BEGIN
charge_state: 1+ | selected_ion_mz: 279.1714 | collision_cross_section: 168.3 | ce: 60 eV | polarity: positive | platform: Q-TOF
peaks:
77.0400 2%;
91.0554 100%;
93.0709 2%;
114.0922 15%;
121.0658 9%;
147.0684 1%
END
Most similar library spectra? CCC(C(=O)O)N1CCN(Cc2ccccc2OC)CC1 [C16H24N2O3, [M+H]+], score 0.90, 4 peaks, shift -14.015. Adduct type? [M+H]+. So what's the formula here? C15H22N2O3. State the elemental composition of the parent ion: C15H23N2O3+. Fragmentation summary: 121.0658 C8H9O+, 114.0922 C6H12NO+, 91.0554 C7H7+. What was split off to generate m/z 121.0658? C7H14N2O2. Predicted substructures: amide, methoxy, benzene ring. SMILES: c1cccc(CC(=O)NCCNC(=O)C(C)C)c1OC.
